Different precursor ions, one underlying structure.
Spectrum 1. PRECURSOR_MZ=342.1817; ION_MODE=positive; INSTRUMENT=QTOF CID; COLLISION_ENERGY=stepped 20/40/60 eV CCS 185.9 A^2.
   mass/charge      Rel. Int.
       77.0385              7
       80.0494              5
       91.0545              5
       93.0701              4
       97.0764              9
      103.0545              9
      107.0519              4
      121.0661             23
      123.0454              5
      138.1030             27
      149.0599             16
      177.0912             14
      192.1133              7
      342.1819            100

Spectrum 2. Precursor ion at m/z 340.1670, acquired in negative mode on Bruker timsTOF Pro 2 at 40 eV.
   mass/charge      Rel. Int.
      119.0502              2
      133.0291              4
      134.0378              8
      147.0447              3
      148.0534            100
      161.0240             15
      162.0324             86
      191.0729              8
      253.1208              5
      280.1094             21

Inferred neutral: 341.1744 from 342.1817 as [M+H]+, 341.1743 from 340.1670 as [M-H]-
1. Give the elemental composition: C19H23N3O3
2. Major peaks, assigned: from the [M+H]+ precursor, 177.0912 C11H13O2+; 149.0599 C9H9O2+; 138.1030 C7H12N3+; 121.0661 C8H9O+; 103.0545 C8H7+
3. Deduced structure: CCOc1ccc2c(c1)CC(C(=O)Nc1cn(C)nc1C1CC1)CO2
4. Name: N-(3-cyclopropyl-1-methyl-1H-pyrazol-4-yl)-6-ethoxy-3,4-dihydro-2H-1-benzopyran-3-carboxamide
